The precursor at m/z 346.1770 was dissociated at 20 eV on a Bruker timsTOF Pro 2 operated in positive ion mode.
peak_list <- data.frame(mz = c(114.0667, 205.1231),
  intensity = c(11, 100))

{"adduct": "[M+H]+", "formula": "C18H23N3O4", "smiles": "COc1cn[nH]c1NC(=O)C1(C)CCc2c(C)c(O)c(C)c(C)c2O1"}
